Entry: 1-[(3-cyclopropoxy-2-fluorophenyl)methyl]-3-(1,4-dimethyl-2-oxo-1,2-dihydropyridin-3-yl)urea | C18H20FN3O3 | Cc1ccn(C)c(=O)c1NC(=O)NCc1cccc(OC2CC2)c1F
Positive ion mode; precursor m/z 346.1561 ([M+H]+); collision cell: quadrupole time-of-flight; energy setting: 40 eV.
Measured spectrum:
109.076 : 4
124.064 : 3
137.072 : 10
139.087 : 100
165.067 : 64
CCS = 182.2
